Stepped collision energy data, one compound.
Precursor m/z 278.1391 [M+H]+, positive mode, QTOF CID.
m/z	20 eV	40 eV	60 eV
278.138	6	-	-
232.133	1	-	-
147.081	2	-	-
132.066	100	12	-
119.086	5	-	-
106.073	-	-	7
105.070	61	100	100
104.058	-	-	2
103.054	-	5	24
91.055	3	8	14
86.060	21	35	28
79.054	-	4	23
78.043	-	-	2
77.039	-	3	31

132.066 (C5H10NO3+) is most intense at low collision energy but is overtaken by 105.070 (C8H9+) at high collision energy.
1. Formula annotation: C15H19NO4
2. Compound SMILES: CC(CC(=O)N1CCOCC1C(=O)O)c1ccccc1
